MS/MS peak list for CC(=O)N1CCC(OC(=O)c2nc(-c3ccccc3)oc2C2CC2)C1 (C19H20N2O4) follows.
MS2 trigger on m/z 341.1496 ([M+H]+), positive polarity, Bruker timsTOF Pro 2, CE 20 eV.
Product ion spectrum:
[70.0653 [0.25] (C4H8N+); 112.0760 [0.23] (C6H10NO+); 120.0815 [0.08]; 133.1017 [0.02]; 138.0918 [0.08]; 150.0918 [0.34] (C9H12NO+); 152.1083 [0.03]; 176.1067 [0.05]; 184.0765 [0.08] (C12H10NO+); 193.0981 [0.03] (C10H13N2O2+); 212.0712 [1.00] (C13H10NO2+); 230.0821 [0.11] (C13H12NO3+); 341.1504 [0.44] (C19H21N2O4+)]
CCS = 177.6
